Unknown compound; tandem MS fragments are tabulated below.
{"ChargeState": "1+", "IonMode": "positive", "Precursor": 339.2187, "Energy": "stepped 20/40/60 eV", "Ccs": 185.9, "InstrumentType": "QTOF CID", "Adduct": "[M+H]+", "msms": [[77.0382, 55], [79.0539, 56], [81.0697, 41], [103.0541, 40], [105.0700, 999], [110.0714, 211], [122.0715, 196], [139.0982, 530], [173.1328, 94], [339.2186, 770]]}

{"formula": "C20H26N4O", "smiles": "Cc1ccccc1C1(C(=O)NCc2nnc3n2CCC3)CCCCC1"}
